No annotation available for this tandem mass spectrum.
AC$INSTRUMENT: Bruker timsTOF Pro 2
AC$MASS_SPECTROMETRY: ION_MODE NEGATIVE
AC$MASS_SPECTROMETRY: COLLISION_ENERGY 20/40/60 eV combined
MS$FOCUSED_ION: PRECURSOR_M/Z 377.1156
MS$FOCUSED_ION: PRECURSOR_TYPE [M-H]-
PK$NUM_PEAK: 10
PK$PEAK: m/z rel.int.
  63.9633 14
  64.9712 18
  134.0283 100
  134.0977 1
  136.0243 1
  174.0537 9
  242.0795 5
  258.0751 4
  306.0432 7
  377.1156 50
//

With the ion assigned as [M-H]-, the free molecule has mass 377.1156 + 1.0073 = 378.1229.
Mass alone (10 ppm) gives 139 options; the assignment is C16H21F3N2O3S, error +1.0 ppm, RDBE 6.
So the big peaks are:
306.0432 C12H11F3NO3S-, loss of pyrrolidine (C4H9N)
242.0795 C12H11F3NO-, loss of C4H9NO2S
174.0537 C8H7F3N-, loss of C8H13NO3S
134.0283 C4H8NO2S-, loss of C12H12F3NO
64.9712 HO2S-, loss of C16H19F3N2O
63.9633 O2S-, loss of C16H20F3N2O
Putative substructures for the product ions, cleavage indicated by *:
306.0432 *S(=O)(=O)CCCC(=O)Nc1cc(C)cc(C(F)(F)F)c1
242.0795 *CCCC(=O)Nc1cc(C)cc(C(F)(F)F)c1
174.0537 *Nc1cc(C)cc(C(F)(F)F)c1
134.0283 *S(=O)(=O)N1CCCC1
With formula C16H21F3N2O3S, the structure that explains the spectrum is c1(C)cc(NC(=O)CCCS(=O)(=O)N2CCCC2)cc(C(F)(F)F)c1.
